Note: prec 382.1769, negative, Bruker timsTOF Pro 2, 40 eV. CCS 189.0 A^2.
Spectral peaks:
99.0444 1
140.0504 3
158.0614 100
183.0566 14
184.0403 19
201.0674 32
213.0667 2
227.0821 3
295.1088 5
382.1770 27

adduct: [M-H]-
neutral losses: C4H9NO (morpholine) to 295.1088
formula: C21H25N3O4
smiles: Oc1nc2ccccc2c(C)c1C(=O)N1CCCC(C(=O)N2CCOCC2)C1
